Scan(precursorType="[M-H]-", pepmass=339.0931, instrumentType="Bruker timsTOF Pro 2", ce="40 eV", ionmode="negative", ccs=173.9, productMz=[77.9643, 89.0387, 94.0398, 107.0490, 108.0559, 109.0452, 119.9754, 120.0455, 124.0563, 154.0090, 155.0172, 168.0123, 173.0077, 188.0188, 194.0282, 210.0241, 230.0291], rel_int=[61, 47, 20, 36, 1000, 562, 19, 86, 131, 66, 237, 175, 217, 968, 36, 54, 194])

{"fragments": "230.0291 C9H9FNO3S-, 188.0188 C7H7FNO2S-, 173.0077 C7H6FO2S-, 168.0123 C7H6NO2S-, 155.0172 C7H7O2S-, 109.0452 C7H6F-, 108.0559 C5H6N3-, 77.9643 NO2S-", "formula": "C14H17FN4O3S", "rdbe": "8", "smiles": "Cc1cccc(S(=O)(=O)NCC2CCC(c3ncn[nH]3)O2)c1F"}
